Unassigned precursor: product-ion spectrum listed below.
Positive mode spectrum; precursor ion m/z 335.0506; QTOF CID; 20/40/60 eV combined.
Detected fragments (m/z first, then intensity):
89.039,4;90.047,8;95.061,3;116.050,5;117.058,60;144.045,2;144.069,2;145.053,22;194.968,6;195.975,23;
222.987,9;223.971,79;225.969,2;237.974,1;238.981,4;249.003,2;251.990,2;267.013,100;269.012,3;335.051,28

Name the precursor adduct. [M+H]+. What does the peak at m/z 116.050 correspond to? C8H6N+. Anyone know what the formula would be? C14H15BrN4O. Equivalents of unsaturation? 9. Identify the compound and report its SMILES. O=C(NCCn1cccn1)c1cc(Br)cnc1C1CC1.
